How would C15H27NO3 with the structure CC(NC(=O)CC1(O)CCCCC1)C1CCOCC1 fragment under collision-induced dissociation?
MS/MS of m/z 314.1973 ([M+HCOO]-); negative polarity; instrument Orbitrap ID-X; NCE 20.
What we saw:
+++, above 30% of base peak: 44.998
++, 5-30%: 170.119, 268.192
